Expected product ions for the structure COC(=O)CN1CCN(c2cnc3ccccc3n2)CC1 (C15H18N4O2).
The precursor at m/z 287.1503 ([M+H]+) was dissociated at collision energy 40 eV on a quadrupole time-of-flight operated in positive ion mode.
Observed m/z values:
	82.0653	3 "C5H8N+"
	102.0341	5
	116.0709	4 "C5H10NO2+"
	129.0450	38 "C8H5N2+"
	131.0610	4 "C8H7N2+"
	145.0763	23
	170.0716	3 "C10H8N3+"
	172.0873	100 "C10H10N3+"
	198.1027	22 "C12H12N3+"
